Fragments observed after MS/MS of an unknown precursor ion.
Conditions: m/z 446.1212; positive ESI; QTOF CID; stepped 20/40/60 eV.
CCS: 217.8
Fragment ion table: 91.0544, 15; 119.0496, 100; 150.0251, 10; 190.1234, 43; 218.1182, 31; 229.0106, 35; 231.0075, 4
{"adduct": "[M+H]+", "fragments": "218.1182 C13H16NO2+; 190.1234 C12H16NO+; 119.0496 C8H7O+", "formula": "C21H23N3O4S2", "groups": "amide, sulfone, benzene ring, thiazole", "smiles": "Cc1cccc(C(=O)NC(C(=O)Nc2nc3ccc(S(C)(=O)=O)cc3s2)C(C)C)c1", "name": "(2S)-N-(6-methanesulfonyl-1,3-benzothiazol-2-yl)-3-methyl-2-[(3-methylphenyl)formamido]butanamide"}
